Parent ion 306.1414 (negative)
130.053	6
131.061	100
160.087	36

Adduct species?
[M-H]-
Which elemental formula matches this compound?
C16H19F2N3O
What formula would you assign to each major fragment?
160.087 C9H10N3-; 131.061 C8H7N2-; 130.053 C8H6N2-
Inferred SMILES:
c12ccccc1nc(CCNC(=O)C1CCCC(F)(F)C1)[nH]2
MS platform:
Orbitrap ID-X
Energy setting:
NCE 60%
